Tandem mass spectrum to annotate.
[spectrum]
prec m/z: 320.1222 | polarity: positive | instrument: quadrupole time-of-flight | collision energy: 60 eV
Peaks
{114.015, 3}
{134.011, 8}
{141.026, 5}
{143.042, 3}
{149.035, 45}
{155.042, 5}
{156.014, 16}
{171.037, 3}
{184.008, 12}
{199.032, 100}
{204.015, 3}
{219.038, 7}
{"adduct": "[M+H]+", "formula": "C13H16F3N3O3", "smiles": "COc1cc(C(F)(F)F)ncc1NC(=O)N1CCOCC1C"}
